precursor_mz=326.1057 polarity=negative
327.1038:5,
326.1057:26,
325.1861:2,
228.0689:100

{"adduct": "[M-H]-", "candidate_formulas": "C15H21NO5S (-3.3 ppm), C12H22FNO6S (-6.8 ppm), C16H23ClNO2P (-7.7 ppm); 45 CHNOPSFCl formulas within 10 ppm", "formula": "C15H21NO5S", "fragments": "228.0689 C10H14NO3S-", "smiles": "COc1cc(C)c(S(=O)(=O)N(C)C2CC(C(=O)O)C2)c(C)c1", "instrument": "Bruker timsTOF Pro 2", "collision_energy": "20 eV", "ccs": "194.4"}
